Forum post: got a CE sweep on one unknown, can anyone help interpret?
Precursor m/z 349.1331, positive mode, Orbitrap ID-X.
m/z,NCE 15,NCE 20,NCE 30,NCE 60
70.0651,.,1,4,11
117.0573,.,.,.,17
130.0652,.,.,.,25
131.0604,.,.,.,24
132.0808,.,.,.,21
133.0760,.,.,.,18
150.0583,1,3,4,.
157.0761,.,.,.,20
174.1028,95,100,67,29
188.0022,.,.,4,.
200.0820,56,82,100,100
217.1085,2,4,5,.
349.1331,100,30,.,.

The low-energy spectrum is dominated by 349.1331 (C16H21N4O3S+), the high-energy spectrum by 200.0820 (C11H10N3O+).
Adduct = [M+H]+
Fragments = 200.0820 C11H10N3O+; 174.1028 C10H12N3+; 157.0761 C10H9N2+; 70.0651 C4H8N+
Formula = C16H20N4O3S
Smiles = Cc1cc(NC(=O)NC2(C)CCS(=O)(=O)C2)nn1-c1ccccc1
